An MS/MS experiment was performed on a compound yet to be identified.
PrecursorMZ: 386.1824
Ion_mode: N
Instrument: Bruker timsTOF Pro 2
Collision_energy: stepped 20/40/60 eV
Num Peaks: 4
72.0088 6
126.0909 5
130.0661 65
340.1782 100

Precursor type [M+HCOO]-; M(neutral) = 386.1824 - 44.9982 = 341.1842 Da.
formula_candidates=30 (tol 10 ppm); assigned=C18H23N5O2; error=-2.9 ppm; rdbe=10
So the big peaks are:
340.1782 C18H22N5O2-, loss of formic acid from the adduct (CH2O2)
130.0661 C9H8N-, loss of C10H16N4O4
126.0909 C7H12NO-, loss of C12H12N4O3
Fragment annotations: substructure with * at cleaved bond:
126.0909 *N1CCOCC1C1CC1
Conclusion: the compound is Cc1ccccc1Cc1nnn(CC(=O)N2CCOCC2C2CC2)n1, formula C18H23N5O2.
